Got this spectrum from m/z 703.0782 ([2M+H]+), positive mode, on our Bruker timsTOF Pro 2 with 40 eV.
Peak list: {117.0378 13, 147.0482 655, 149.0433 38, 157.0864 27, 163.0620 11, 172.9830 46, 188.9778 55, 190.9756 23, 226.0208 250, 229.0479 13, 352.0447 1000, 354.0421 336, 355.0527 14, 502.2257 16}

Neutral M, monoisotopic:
351.0366
Provide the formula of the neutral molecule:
C13H18ClNO4S2
Groups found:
sulfone; sulfonamide; benzene ring; aryl chloride
Elucidated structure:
Cc1ccc(S(=O)(=O)NCC2CCCS(=O)(=O)C2)c(Cl)c1
